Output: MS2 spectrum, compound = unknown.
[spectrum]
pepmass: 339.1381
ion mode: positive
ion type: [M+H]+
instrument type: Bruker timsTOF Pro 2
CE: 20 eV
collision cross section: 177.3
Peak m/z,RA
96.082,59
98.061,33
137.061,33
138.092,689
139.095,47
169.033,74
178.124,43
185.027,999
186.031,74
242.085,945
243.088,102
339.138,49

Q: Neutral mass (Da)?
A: 338.1300
Q: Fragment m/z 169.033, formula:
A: C8H9O2S+
Q: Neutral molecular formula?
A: C16H22N2O4S
Q: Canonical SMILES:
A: CCC(NS(=O)(=O)c1cc(C)ccc1OC)c1c(C)noc1C
Q: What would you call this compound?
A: N-[1-(3,5-dimethyl-1,2-oxazol-4-yl)propyl]-2-methoxy-5-methylbenzene-1-sulfonamide
